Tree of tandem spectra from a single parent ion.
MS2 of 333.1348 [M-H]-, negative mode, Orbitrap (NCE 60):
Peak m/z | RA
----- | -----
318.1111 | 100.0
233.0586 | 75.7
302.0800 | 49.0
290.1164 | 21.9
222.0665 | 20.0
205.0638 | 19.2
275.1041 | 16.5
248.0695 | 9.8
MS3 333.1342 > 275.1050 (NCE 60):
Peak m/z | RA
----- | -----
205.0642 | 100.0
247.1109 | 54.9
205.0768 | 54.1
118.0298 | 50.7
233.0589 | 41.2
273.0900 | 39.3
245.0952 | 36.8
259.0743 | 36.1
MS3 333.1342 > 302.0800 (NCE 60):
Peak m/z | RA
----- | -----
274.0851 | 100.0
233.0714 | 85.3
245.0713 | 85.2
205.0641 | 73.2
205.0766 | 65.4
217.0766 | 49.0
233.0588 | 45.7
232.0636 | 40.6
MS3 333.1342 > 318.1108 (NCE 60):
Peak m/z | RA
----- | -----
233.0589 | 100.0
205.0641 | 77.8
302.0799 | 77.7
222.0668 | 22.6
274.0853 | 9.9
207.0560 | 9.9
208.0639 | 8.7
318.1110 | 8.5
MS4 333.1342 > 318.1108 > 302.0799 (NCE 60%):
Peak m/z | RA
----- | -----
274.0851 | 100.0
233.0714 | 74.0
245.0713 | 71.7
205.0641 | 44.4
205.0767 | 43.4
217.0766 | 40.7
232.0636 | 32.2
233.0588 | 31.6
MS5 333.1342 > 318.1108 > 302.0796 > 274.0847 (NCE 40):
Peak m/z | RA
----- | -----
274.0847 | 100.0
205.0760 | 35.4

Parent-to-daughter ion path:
C19H17N4O2- -(C2H4NO)-> C17H13N3O-
C19H17N4O2- -(C2H7)-> C17H10N4O2-
C19H17N4O2- -(CH3)-> C18H14N4O2- -(CH4)-> C17H10N4O2- -(CO)-> C16H10N4O-
1. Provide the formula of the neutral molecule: C19H18N4O2
2. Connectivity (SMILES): COc1ccc(-c2nc3ccc(C4=NNC(=O)CC4C)cc3[nH]2)cc1
3. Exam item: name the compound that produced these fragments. pimobendan
